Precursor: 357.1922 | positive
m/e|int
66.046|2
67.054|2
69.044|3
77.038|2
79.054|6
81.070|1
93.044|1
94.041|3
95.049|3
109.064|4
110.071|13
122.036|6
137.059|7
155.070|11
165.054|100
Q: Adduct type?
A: [M+H]+
Q: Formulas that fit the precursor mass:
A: C19H24N4O3 (+0.2 ppm), C16H28ClF3N2O (+2.0 ppm), C13H30Cl2N6O (-2.5 ppm); 26 CHNOPSFCl formulas within 5 ppm
Q: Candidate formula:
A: C19H24N4O3
Q: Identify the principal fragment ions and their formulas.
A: 165.054 C9H9O3+, 137.059 C8H9O2+, 110.071 C5H8N3+, 109.064 C7H9O+, 79.054 C6H7+
Q: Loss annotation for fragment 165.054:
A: C10H16N4
Q: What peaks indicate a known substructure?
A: 77.038 = phenyl
Q: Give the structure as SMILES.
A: COc1ccc(C(=O)N2CCC(Nc3ccnc(C)n3)CC2)cc1OC
Q: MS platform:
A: Orbitrap ID-X
Q: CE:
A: NCE 60
